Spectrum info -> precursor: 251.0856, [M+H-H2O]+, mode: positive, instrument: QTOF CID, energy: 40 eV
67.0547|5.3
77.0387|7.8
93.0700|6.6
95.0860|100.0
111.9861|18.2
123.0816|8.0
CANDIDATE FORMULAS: C12H16N2O3S (+2.7 ppm), C10H13FN6S (-6.5 ppm), C8H16N2O8 (-6.6 ppm); 29 CHNOPSFCl formulas within 10 ppm
FORMULA: C12H16N2O3S
PRECURSOR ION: C12H15N2O2S+
FRAGMENTS: 123.0816 C8H11O+; 111.9861 C4H2NOS+; 95.0860 C7H11+; 93.0700 C7H9+; 77.0387 C6H5+
GROUPS: carboxylic acid, amide, thiazole
SMILES: O=C(NC1CCCCCC1C(=O)O)c1cscn1
NAME: 2-(1,3-thiazole-4-amido)cycloheptane-1-carboxylic acid
